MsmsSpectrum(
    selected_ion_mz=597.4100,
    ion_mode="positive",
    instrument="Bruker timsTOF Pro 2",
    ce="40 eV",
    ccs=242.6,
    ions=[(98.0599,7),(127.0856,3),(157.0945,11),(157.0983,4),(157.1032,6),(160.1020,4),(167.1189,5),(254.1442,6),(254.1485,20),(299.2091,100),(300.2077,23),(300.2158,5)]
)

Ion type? [2M+H]+. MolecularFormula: C14H26N4O3. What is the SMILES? O1CCC(CNC(=O)NC2CC(=O)N(C)C2)(N(C)C)CC1.
